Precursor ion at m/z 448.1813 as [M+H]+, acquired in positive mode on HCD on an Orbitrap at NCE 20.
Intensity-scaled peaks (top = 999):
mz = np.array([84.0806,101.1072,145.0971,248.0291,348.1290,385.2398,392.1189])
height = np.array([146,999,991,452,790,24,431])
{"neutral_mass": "447.1740", "formula": "C21H26FN5O3S", "smiles": "CC(C)(C)OC(=O)NC1CCN(C(c2cccc(F)c2)c2sc3ncnn3c2O)CC1"}
